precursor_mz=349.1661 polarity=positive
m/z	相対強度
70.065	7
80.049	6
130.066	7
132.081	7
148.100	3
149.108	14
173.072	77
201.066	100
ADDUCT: [M+H]+
FORMULA: C20H20N4O2
PRECURSOR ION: C20H21N4O2+
FRAGMENTS: 201.066 C11H9N2O2+; 173.072 C10H9N2O+; 149.108 C9H13N2+
DIAGNOSTIC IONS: 70.065 = pyrrolinium (proline/pyrrolidine immonium)
GROUPS: amide, benzene ring, pyridine, pyrrolidine, pyrimidine
SMILES: c1ccc2c(=O)[nH]c(CCC(=O)N3CCCC3c3ccncc3)nc2c1
NAME: 2-{3-oxo-3-[2-(pyridin-4-yl)pyrrolidin-1-yl]propyl}-3,4-dihydroquinazolin-4-one
INSTRUMENT: Bruker timsTOF Pro 2
COLLISION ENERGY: 40 eV
CCS: 178.6
